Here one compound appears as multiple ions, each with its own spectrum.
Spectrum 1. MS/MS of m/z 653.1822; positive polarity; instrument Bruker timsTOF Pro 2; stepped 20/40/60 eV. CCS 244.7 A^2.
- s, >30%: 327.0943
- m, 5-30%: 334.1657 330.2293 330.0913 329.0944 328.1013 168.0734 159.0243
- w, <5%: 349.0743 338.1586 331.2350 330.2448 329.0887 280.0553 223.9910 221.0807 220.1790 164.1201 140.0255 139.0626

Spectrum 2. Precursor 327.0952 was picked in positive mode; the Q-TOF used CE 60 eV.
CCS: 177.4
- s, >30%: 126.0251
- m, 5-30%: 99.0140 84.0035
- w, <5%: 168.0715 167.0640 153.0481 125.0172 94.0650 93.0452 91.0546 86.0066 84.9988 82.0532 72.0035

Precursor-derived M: 326.0875 from 653.1822 as [2M+H]+; 326.0879 from 327.0952 as [M+H]+.
Question: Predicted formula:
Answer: C13H18N4O2S2
Question: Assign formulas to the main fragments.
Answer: from the [2M+H]+ precursor, 327.0943 C13H19N4O2S2+
Question: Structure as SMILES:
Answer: CCn1cc(S(=O)(=O)Nc2nc3c(s2)CC(C)CC3)cn1
